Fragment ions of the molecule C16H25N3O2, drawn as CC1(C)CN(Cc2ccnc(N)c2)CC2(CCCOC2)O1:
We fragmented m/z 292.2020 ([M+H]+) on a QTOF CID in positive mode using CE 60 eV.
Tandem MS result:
78.0343,443; 80.0502,376; 84.0814,104; 91.0422,51; 95.0609,1000; 98.0970,190; 107.0610,174; 108.0689,252
Collision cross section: 171.9
